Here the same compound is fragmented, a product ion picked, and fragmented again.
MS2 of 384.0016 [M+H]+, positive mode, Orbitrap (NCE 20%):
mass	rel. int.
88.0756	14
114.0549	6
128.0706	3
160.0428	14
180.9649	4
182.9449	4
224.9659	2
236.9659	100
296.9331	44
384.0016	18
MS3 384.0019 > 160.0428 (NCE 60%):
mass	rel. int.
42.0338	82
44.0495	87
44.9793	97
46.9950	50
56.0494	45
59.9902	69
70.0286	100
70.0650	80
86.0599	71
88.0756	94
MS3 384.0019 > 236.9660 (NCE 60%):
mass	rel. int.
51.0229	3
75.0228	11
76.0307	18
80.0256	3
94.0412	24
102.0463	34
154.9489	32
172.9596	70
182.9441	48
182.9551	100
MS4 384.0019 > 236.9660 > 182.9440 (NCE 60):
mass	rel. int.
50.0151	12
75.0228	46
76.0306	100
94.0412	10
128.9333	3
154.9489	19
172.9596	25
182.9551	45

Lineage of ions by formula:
C14H15BrN3O3S+ -(C8H5BrN2O)-> C6H10NO2S+
Q: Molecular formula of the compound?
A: C14H14BrN3O3S
Q: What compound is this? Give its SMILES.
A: O=C(CSc1nnc(-c2cccc(Br)c2)o1)N1CCOCC1
